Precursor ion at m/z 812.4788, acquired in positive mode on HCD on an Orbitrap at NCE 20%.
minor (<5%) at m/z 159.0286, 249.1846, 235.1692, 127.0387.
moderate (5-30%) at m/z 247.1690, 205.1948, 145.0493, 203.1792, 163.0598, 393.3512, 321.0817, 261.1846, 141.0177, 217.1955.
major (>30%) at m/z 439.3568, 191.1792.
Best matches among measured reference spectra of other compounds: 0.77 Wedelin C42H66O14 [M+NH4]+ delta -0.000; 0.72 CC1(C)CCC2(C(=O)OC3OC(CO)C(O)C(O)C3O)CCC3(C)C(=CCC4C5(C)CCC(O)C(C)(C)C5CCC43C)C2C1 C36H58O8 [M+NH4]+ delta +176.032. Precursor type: [M+NH4]+. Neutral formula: C42H66O14. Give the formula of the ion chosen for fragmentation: C42H70NO14+. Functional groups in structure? carboxylic acid; alcohol; glycoside. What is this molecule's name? Zingibroside R1. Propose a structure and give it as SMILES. CC1(C)CCC2(C(=O)O)CCC3(C)C(=CCC4C5(C)CCC(OC6OC(C(=O)O)C(O)C(O)C6OC6OC(CO)C(O)C(O)C6O)C(C)(C)C5CCC43C)C2C1. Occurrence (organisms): Hedera taurica, Panax japonicus.
